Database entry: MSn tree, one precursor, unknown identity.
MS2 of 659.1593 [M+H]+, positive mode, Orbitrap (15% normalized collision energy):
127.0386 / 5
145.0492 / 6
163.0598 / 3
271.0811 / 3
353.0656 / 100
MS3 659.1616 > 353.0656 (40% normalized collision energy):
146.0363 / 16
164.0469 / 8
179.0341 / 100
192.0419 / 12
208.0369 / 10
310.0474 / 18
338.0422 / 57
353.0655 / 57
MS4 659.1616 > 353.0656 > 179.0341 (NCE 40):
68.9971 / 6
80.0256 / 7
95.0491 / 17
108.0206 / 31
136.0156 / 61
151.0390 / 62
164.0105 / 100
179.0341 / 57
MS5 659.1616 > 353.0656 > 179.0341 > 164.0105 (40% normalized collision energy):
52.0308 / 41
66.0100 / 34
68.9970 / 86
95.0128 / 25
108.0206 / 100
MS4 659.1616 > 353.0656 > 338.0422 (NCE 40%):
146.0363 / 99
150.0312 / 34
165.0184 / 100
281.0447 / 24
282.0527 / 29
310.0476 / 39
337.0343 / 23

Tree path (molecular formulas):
C31H31O16+ -(C12H18O9)-> C19H13O7+ -(C10H6O3)-> C9H7O4+ -(CH3)-> C8H4O4+
C31H31O16+ -(C12H18O9)-> C19H13O7+ -(CH3)-> C18H10O7+
{"formula": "C31H30O16", "class": "Coumarin glycosides", "np_class": "Shikimates and Phenylpropanoids / Coumarins / Simple coumarins", "smiles": "COc1cc2cc(Oc3ccc4ccc(=O)oc4c3)c(=O)oc2cc1OC1OC(COC(=O)CC(C)(O)CC(=O)O)C(O)C(O)C1O", "name": "HY-N8128", "reported_from": "Wikstroemia retusa, Wikstroemia canescens, Ruta corsica, Ruta chalepensis"}
